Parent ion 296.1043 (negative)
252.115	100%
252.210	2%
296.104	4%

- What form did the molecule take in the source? [M-H]-
- Candidate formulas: C16H15N3O3 (+0.8 ppm), C14H20NO4P (-4.8 ppm), C9H20N3O6P (+8.8 ppm); 33 CHNOPSFCl formulas within 10 ppm
- MolecularFormula: C16H15N3O3
- SMILES: O=C(O)c1cc(-c2ccco2)nc2c1cnn2C1CCCC1
- Which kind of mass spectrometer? Bruker timsTOF Pro 2
- Energy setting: 20 eV
- Collision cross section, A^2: 177.3
